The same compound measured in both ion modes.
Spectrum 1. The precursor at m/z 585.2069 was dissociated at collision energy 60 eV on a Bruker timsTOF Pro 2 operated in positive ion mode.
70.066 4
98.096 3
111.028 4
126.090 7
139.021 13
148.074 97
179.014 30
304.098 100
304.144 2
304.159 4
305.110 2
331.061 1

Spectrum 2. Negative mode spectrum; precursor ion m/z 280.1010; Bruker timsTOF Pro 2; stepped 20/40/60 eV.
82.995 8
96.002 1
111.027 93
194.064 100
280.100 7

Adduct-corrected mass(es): 281.1088 from 585.2069 as [2M+Na]+, 281.1083 from 280.1010 as [M-H]-.
Candidate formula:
C14H19NO3S
Top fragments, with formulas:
from the [2M+Na]+ precursor, 304.098 C14H19NNaO3S+; 148.074 C7H11NNaO+; 139.021 C7H7OS+; 126.090 C7H12NO+; 70.066 C4H8N+
Identity:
3-[N-cyclopropyl-1-(3-ethylthiophen-2-yl)formamido]-2-methylpropanoic acid
Propose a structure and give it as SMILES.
CCc1ccsc1C(=O)N(CC(C)C(=O)O)C1CC1
